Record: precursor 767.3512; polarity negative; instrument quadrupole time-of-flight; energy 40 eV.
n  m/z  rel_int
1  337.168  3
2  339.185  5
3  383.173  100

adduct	[2M-H]-
formula	C20H24N4O4
fragments	383.173 C20H23N4O4-; 339.185 C19H23N4O2-
smiles	CC(C)n1ccc(C(=O)Nc2cccc(C(=O)N3CCCCC3C(=O)O)c2)n1
name	1-{3-[1-(propan-2-yl)-1H-pyrazole-3-amido]benzoyl}piperidine-2-carboxylic acid
